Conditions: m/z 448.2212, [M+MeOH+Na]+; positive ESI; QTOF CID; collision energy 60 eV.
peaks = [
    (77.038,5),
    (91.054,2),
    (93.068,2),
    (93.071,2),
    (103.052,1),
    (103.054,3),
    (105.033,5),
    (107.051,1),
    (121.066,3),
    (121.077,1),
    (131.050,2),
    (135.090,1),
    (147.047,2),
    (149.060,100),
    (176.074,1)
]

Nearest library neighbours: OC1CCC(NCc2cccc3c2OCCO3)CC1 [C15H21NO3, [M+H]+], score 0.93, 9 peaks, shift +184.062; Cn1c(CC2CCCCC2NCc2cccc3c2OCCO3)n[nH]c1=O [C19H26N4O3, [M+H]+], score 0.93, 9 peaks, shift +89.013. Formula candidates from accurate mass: C10H26F3N9O4 (-0.6 ppm), C23H27N3O3 (+1.3 ppm), C21H29F2N3S (+1.9 ppm), C15H31N5O5S (+3.0 ppm), C19H31F3NO2P (+3.3 ppm); 61 CHNOPSFCl formulas within 10 ppm. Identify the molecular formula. C23H27N3O3. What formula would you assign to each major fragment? 149.060 C9H9O2+, 121.066 C8H9O+, 105.033 C7H5O+, 103.054 C8H7+, 77.038 C6H5+. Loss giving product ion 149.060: C15H22N3NaO2. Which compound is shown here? 4-{[2-(1H-1,3-benzodiazol-2-yl)pyrrolidin-1-yl]methyl}-2-ethoxyphenyl propanoate. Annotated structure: CCOc1cc(CN2CCCC2c2nc3ccccc3[nH]2)ccc1OC(=O)CC.
